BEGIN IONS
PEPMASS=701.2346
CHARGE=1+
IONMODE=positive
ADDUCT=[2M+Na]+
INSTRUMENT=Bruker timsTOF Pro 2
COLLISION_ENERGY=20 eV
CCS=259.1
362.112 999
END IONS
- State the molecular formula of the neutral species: C13H20F3N3O2S
